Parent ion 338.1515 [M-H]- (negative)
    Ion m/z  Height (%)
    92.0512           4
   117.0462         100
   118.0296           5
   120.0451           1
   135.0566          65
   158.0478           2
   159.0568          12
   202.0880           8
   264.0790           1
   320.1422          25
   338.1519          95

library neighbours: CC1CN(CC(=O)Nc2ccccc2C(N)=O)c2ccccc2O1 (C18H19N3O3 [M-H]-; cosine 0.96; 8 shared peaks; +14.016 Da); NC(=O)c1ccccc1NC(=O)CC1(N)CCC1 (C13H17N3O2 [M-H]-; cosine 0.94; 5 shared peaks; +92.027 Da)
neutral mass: 339.1583
formula: C19H21N3O3
fragments: 320.1422 C19H18N3O2-, 135.0566 C7H7N2O-, 117.0462 C7H5N2-
neutral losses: H2O (water) to 320.1422
smiles: CCC1CN(CC(=O)Nc2ccccc2C(N)=O)c2ccccc2O1
instrument: Bruker timsTOF Pro 2
collision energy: 20/40/60 eV combined
ccs: 183.1
